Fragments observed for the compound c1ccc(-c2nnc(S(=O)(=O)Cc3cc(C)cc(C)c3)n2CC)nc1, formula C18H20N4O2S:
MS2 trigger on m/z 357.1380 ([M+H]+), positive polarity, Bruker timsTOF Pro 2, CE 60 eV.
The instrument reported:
ProductMz	rel. int.	Ion
119.0863	100.0	C9H11+
91.0547	30.2	C7H7+
105.0461	28.2
104.0543	25.5
131.0615	24.2
78.0358	12.9
117.0705	9.4	C9H9+
103.0548	8.4	C8H7+
77.0389	6.4	C6H5+
115.0547	3.2
79.0544	2.8
93.0707	2.6	C7H9+
CCS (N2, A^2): 177.4
